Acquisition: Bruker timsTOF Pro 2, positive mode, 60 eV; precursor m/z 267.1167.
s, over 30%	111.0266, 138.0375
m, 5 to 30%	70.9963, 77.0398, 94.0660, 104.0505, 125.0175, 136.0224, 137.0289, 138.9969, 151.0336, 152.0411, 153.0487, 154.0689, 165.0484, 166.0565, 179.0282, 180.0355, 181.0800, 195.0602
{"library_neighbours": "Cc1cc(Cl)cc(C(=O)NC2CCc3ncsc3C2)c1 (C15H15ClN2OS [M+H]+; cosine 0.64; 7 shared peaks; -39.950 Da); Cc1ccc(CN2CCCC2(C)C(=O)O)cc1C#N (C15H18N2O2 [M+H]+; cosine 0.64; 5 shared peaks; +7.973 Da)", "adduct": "[M+H]+", "neutral_mass": "266.1089", "formula": "C13H18N2O2S", "rdbe": "6", "smiles": "CC1(C(=O)Nc2nc3c(s2)CCC3(C)C)COC1"}
